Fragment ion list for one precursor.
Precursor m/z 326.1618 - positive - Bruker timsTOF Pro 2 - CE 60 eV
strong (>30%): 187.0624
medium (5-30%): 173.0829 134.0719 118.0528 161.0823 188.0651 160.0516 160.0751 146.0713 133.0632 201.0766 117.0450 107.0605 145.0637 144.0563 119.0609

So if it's [M+H]+, the molecule itself is 326.1618 - 1.0073 = 325.1545 Da.
Accurate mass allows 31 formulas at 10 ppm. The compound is C17H19N5O2 (+2.0 ppm, 11 rings plus double bonds).
So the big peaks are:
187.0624 C9H7N4O+, loss of C8H13NO
173.0829 C9H9N4+, loss of C8H11NO2
161.0823 C8H9N4+, loss of C9H11NO2
146.0713 C8H8N3+, loss of C9H12N2O2
118.0528 C7H6N2+, loss of C10H14N3O2
Everything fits 2-(cyclopent-2-en-1-yl)-N-({[4-(1H-1,2,4-triazol-1-yl)phenyl]carbamoyl}methyl)acetamide, C17H19N5O2, SMILES C1C=CC(CC(=O)NCC(=O)Nc2ccc(-n3cncn3)cc2)C1.
Closely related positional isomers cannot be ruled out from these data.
